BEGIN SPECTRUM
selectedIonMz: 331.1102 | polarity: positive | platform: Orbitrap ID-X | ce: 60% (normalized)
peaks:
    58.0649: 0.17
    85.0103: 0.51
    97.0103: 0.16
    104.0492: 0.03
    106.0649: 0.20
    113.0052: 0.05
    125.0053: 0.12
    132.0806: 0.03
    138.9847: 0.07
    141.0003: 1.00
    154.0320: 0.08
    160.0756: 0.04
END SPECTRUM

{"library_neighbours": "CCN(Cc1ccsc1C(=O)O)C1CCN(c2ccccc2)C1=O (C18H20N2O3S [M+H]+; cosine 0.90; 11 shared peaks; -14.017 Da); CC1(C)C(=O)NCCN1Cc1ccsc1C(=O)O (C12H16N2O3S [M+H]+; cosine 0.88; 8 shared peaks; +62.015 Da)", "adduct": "[M+H]+", "candidate_formulas": "C12H25Cl2N2O2P (-0.4 ppm), C10H21ClFN4O3P (+1.6 ppm), C10H15FN8O2S (+2.0 ppm), C17H18N2O3S (-2.7 ppm); 39 CHNOPSFCl formulas within 5 ppm", "formula": "C17H18N2O3S", "fragments": "154.0320 C7H8NOS+; 141.0003 C6H5O2S+; 138.9847 C6H3O2S+; 125.0053 C6H5OS+; 106.0649 C7H8N+; 97.0103 C5H5S+; 85.0103 C4H5S+; 58.0649 C3H8N+", "smiles": "CN(Cc1ccsc1C(=O)O)C1CCN(c2ccccc2)C1=O"}
